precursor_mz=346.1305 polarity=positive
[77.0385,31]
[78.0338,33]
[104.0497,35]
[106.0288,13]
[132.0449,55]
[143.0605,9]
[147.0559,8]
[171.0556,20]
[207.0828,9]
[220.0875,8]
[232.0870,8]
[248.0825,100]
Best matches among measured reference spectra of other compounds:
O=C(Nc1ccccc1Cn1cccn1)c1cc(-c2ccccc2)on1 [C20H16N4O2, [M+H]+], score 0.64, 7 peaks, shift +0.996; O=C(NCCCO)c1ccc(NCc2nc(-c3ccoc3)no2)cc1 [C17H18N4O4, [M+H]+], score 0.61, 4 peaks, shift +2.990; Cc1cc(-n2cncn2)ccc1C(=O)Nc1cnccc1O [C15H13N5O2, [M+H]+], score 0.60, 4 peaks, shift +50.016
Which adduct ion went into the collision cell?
[M+H]+
Monoisotopic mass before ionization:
345.1226
Assigned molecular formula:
C19H15N5O2
Major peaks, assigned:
248.0825 C15H10N3O+, 171.0556 C10H7N2O+, 147.0559 C8H7N2O+, 143.0605 C9H7N2+, 132.0449 C8H6NO+, 104.0497 C7H6N+, 78.0338 C5H4N+, 77.0385 C6H5+
Putative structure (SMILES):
c1cncc(-c2cc(C(=O)Nc3cccc(Cn4cccn4)c3)no2)c1
MS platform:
Bruker timsTOF Pro 2
Collision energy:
60 eV
CCS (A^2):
185.2
